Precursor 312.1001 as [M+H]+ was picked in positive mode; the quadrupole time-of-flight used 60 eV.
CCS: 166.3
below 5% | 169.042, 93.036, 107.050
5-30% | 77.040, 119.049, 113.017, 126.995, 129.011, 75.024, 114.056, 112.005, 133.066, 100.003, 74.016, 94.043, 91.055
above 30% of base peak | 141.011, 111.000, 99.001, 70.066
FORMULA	C15H18ClNO4
SMILES	C1CC(C(=O)O)N(C(=O)C(CC)Oc2ccccc2Cl)C1
NAME	1-[2-(2-chlorophenoxy)butanoyl]pyrrolidine-2-carboxylic acid
